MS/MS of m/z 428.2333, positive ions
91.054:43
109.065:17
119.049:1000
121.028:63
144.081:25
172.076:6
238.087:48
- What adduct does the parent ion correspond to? [M+H]+
- Monoisotopic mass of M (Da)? 427.2260
- Formulas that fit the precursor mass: C27H29N3O2 (+0.1 ppm), C20H39Cl2NO4 (+1.0 ppm), C24H33ClF3N (+1.5 ppm), C19H33N5O4S (+1.6 ppm), C21H35Cl2N5 (-2.2 ppm); 46 CHNOPSFCl formulas within 5 ppm
- Molecular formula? C27H29N3O2
- Which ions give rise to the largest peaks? 238.087 C15H12NO2+, 119.049 C8H7O+, 91.054 C7H7+
- Predicted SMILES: c1cccc(C(=O)Nc2ccc(C(=O)N3CCCC(N(C)C)c4ccccc43)cc2)c1C
- Known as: Mozavaptan
- MS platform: Orbitrap ID-X
- Energy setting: NCE 60%
